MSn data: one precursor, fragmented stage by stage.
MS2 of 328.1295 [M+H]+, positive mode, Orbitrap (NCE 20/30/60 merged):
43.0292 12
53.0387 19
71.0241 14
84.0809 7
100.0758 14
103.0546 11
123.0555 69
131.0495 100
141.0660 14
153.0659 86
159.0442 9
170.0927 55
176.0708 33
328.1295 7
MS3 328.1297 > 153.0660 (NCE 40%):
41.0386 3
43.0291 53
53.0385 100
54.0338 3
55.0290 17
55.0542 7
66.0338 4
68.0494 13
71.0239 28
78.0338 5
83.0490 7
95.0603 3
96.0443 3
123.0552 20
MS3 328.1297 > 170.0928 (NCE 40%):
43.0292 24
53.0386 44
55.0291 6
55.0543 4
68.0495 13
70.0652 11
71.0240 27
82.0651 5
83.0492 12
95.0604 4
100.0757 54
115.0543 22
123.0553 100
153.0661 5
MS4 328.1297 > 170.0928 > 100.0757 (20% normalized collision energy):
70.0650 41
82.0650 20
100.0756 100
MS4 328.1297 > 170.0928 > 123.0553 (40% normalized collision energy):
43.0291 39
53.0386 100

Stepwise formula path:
C17H18N3O4+ -(C10H9NO2)-> C7H9N2O2+
C17H18N3O4+ -(C10H6O2)-> C7H12N3O2+ -(C2H2N2O)-> C5H10NO+
C17H18N3O4+ -(C10H6O2)-> C7H12N3O2+ -(CH5NO)-> C6H7N2O+
- From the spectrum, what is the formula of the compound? C17H17N3O4
- Translate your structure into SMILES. O=C(Cc1coc2ccccc12)NC1(c2ncon2)CCOCC1
